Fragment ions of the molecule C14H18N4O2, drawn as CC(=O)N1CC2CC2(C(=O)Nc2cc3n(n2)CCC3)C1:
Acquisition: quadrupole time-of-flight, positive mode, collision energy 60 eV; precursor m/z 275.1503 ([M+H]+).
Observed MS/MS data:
above 30% of base peak at m/z 82.0652 / 110.0606 / 67.0417 / 134.0715 / 92.0496 / 122.0347 / 80.0493 / 160.0870.
5-30% at m/z 124.0872 / 150.0673 / 107.0605 / 106.0398.
CCS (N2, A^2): 163.1
